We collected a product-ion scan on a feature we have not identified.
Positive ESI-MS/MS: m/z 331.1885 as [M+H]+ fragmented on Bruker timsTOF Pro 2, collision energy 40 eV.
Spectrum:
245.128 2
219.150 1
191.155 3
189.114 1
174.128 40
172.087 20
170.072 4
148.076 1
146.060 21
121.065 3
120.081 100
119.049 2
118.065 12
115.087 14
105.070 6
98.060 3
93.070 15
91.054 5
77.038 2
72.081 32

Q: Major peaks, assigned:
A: 174.128 C12H16N+; 120.081 C8H10N+; 72.081 C4H10N+
Q: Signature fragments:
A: 91.054 = benzyl/tropylium; 72.081 = valine immonium
Q: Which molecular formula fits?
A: C16H22N6O2
Q: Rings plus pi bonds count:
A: 9
Q: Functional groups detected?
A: amide, urea, benzene ring
Q: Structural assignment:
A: CC(C)C(NC(N)=O)C(=O)NCc1ccccc1Cn1cncn1
